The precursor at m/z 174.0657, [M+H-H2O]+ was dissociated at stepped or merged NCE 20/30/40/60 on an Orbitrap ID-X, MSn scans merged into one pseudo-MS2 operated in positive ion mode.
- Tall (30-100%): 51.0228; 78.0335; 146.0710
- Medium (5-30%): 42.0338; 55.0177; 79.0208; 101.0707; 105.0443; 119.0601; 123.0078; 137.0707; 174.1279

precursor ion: C9H8N3O+
fragments: 146.0710 C8H8N3+
formula: C9H9N3O2
rdbe: 7
groups: carboxylic acid; pyrazole; pyrimidine
name: 5,7-dimethylpyrazolo[1,5-a]pyrimidine-2-carboxylic acid
smiles: c1c(C(=O)O)nn2c(C)cc(C)nc12
